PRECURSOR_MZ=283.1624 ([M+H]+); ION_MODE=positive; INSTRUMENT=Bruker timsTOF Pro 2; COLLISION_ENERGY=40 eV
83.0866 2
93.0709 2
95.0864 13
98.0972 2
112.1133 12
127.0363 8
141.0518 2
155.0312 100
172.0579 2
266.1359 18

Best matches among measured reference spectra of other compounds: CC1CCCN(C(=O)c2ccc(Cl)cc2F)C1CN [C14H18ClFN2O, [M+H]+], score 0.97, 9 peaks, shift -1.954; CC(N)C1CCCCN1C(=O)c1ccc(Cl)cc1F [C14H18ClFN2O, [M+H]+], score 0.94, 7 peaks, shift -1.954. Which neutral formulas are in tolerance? C15H20F2N2O (+2.7 ppm), C13H25F2O2P (-3.2 ppm), C14H25ClF2O (-3.8 ppm), C8H17F3N8 (+8.1 ppm), C12H24F2N2OS (-9.3 ppm); 17 CHNOPSFCl formulas within 10 ppm. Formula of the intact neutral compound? C15H20F2N2O. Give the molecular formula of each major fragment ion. 266.1359 C15H18F2NO+, 155.0312 C8H5F2O+, 127.0363 C7H5F2+, 112.1133 C7H14N+, 95.0864 C7H11+. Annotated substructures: amide, primary amine, benzene ring, piperidine, aryl fluoride. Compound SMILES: Cc1cc(F)c(C(=O)N2CCCC(C)C2CN)cc1F. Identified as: 1-[1-(2,5-difluoro-4-methylbenzoyl)-3-methylpiperidin-2-yl]methanamine.
